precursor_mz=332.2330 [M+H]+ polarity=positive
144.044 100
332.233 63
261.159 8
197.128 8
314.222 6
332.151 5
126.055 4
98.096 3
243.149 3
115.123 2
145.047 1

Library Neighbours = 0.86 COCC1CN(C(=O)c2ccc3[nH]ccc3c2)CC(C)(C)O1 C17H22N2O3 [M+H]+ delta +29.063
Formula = C19H29N3O2
Rdbe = 7
Groups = amide, tertiary amine, benzene ring, pyrrolidine
Smiles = CC(C)c1ccc(NC(=O)CCC(=O)NCCN2CCCC2)cc1
Instrument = Orbitrap ID-X
Collision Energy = 20% (normalized)
